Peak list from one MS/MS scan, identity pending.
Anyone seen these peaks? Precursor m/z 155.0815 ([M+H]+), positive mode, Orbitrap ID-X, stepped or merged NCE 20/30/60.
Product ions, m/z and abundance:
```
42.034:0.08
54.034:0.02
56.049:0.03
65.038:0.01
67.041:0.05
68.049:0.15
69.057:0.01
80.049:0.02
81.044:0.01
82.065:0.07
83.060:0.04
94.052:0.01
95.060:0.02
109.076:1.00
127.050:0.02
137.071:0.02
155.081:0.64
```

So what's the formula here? C7H10N2O2
Structure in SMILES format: CC(C(=O)O)c1cnn(C)c1
